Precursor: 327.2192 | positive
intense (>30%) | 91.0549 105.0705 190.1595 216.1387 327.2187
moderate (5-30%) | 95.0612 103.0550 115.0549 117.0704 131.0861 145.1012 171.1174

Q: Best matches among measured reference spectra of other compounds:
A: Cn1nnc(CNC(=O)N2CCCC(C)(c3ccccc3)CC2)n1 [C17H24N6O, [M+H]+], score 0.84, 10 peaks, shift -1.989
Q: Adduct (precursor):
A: [M+H]+
Q: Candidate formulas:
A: C17H31N2O2P (-1.2 ppm), C19H26N4O (+3.9 ppm), C14H32FN2O3P (-4.7 ppm); 19 CHNOPSFCl formulas within 10 ppm
Q: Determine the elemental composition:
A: C19H26N4O
Q: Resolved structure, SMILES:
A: CC1(c2ccccc2)CCCN(C(=O)NCCc2cn[nH]c2)CC1
Q: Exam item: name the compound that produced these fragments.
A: 4-methyl-4-phenyl-N-[2-(1H-pyrazol-4-yl)ethyl]azepane-1-carboxamide
Q: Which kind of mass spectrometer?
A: Bruker timsTOF Pro 2
Q: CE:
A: 20/40/60 eV combined
